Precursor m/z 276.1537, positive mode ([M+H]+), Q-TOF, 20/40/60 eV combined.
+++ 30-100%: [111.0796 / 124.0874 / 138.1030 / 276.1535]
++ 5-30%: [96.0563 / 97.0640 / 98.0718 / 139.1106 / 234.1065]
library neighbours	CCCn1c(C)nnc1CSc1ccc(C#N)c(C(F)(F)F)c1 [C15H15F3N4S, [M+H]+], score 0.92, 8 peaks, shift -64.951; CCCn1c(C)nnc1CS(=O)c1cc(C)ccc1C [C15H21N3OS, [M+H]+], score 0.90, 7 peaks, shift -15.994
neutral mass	275.1456
formula	C15H21N3S
smiles	CCCn1c(C)nnc1CSc1cc(C)ccc1C
name	3-{[(2,5-dimethylphenyl)sulfanyl]methyl}-5-methyl-4-propyl-4H-1,2,4-triazole
